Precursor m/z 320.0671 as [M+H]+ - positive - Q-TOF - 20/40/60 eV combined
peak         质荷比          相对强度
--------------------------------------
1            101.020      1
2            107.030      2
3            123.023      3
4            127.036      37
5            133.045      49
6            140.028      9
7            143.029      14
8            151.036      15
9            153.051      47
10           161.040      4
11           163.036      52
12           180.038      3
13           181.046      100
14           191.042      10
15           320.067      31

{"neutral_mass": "319.0591", "precursor_ion": "C15H12F2N3OS+", "formula": "C15H11F2N3OS", "groups": "benzene ring; thiazole; aryl fluoride", "smiles": "Cc1nc(-c2noc(C3CC3c3ccc(F)cc3F)n2)cs1"}
